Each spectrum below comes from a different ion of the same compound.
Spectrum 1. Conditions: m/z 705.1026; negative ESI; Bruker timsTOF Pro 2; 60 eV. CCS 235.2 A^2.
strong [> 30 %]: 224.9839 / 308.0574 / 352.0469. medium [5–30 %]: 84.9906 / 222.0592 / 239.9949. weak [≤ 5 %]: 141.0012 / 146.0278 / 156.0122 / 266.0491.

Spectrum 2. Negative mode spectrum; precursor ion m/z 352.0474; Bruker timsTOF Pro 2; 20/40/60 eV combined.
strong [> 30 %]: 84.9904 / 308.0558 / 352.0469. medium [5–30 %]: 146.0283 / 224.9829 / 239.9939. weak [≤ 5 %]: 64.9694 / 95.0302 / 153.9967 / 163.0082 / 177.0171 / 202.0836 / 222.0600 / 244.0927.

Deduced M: 353.0549 from 705.1026 as [2M-H]-, 353.0547 from 352.0474 as [M-H]-.
1. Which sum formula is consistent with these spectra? C13H14F3NO5S
2. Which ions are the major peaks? from the [M-H]- precursor, 308.0558 C12H13F3NO3S-; 146.0283 C5H8NO2S-; 84.9904 CF3O-
3. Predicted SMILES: O=C(O)C1CCN(S(=O)(=O)c2cccc(OC(F)(F)F)c2)CC1
